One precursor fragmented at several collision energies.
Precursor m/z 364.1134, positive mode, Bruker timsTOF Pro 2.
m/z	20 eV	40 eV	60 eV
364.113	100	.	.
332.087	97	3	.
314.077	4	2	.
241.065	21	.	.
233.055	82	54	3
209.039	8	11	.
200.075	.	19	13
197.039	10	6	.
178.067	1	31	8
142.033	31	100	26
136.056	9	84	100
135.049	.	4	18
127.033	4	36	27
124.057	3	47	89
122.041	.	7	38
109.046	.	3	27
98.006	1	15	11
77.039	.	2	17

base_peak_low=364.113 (C17H19FN3O3S+); base_peak_high=136.056 (C8H7FN+)
ADDUCT: [M+H]+
FRAGMENTS: 332.087 C16H15FN3O2S+, 178.067 C10H9FNO+, 136.056 C8H7FN+, 124.057 C7H7FN+, 122.041 C7H5FN+, 109.046 C7H6F+, 98.006 C4H4NS+
FORMULA: C17H18FN3O3S
SMILES: COCc1nc(CNC(=O)C2CC(=O)N(c3ccccc3F)C2)cs1
